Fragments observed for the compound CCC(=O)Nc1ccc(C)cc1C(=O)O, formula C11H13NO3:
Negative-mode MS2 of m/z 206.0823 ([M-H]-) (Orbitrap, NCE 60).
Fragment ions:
TALL [above 30% of base peak]: m/z 106.066 [C7H8N-]
MEDIUM [5-30%]: m/z 55.018 [C3H3O-]	122.061 [C7H8NO-]
